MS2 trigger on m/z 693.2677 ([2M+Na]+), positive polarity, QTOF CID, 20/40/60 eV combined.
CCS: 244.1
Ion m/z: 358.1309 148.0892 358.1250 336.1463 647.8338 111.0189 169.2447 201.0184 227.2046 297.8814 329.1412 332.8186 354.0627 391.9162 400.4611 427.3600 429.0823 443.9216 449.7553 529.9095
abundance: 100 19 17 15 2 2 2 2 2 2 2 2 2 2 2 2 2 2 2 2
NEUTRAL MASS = 335.1382
FORMULA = C18H17N5O2
GROUPS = benzene ring; pyrrolidine; pyrimidine
SMILES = c1c(-c2noc(C3CCCN3c3ncccn3)n2)ccc2c1CCO2
